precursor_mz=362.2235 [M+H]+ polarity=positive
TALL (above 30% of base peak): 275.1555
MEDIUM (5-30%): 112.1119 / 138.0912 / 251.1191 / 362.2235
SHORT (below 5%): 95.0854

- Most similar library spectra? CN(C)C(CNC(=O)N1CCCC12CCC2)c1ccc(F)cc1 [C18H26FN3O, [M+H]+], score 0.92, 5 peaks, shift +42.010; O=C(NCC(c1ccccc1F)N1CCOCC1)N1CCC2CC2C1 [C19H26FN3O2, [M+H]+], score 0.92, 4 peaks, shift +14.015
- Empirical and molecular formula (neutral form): C20H28FN3O2
- Structure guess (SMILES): O=C(NCC(c1ccccc1F)N1CCOCC1)N1CCC(C2CC2)C1
- Which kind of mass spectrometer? Orbitrap ID-X
- Collision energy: 20% (normalized)
